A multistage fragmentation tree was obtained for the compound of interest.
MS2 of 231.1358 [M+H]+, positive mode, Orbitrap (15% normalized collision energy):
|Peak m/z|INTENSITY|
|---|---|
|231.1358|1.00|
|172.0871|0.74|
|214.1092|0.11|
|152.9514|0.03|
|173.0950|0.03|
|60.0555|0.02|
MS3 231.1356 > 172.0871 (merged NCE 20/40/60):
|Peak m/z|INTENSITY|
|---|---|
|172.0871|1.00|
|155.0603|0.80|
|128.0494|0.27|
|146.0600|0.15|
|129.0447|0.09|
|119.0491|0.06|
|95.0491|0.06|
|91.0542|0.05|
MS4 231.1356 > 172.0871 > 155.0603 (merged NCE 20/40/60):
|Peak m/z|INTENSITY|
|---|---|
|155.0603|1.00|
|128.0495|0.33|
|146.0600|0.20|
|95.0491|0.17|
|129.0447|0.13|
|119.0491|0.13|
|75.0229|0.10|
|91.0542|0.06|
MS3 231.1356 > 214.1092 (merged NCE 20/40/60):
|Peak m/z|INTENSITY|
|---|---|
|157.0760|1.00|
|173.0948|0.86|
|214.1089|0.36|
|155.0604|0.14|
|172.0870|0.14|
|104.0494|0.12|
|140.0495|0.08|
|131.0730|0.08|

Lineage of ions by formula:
C11H15N6+ -(CH5N3)-> C10H10N3+ -(H3N)-> C10H7N2+
C11H15N6+ -(H3N)-> C11H12N5+
Which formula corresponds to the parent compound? C11H14N6. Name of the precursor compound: Sardomozide. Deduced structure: c1ccc(C(=N)N)c2c1C(=NN=C(N)N)CC2.
